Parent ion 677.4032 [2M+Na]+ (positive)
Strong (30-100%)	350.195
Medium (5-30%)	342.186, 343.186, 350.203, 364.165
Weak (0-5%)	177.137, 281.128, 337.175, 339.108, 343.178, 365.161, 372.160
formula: C18H25N5O
fragments: 350.195 C18H25N5NaO+
smiles: N(c1ccccc1)C1CCCN(C(=O)Nc2cc(CC)nn2C)C1
instrument: Bruker timsTOF Pro 2
collision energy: 20 eV
ccs: 252.2
